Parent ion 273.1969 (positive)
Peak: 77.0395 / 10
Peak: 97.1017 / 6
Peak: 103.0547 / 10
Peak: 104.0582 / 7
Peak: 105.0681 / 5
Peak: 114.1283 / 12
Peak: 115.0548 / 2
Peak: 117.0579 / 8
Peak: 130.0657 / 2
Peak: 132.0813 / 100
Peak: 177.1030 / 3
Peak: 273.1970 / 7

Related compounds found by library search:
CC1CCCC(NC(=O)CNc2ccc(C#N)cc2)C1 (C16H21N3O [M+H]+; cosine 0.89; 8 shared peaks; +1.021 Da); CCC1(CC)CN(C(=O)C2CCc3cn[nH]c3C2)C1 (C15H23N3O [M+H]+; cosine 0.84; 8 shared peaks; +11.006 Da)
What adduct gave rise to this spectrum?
[M+H-CH3OH]+
Which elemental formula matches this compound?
C18H28N2O2
State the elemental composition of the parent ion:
C17H25N2O+
Annotate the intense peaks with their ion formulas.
132.0813 C9H10N+, 114.1283 C7H16N+, 77.0395 C6H5+
Structure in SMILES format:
COC(C)c1cccc(NCC(=O)NC2CCCCC2C)c1
Instrument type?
Bruker timsTOF Pro 2
Energy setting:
stepped 20/40/60 eV
CCS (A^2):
178.9
